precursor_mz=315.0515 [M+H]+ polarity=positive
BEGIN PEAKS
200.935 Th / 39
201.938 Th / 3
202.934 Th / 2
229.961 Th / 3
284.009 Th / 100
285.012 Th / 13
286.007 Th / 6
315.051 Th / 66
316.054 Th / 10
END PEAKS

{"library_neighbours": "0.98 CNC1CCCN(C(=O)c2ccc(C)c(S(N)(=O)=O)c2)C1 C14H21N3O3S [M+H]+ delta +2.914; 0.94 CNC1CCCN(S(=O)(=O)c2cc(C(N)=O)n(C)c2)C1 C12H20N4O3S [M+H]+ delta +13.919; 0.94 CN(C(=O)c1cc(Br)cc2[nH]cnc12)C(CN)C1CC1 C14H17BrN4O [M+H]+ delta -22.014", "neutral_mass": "314.0430", "formula": "C13H16BrFN2O", "fragments": "284.009 C12H12BrFNO+; 200.935 C7H3BrFO+", "neutral_losses": "CH5N (methylamine) to 284.009", "smiles": "CNC1CCCN(C(=O)c2cc(Br)ccc2F)C1", "instrument": "Bruker timsTOF Pro 2", "collision_energy": "20 eV"}
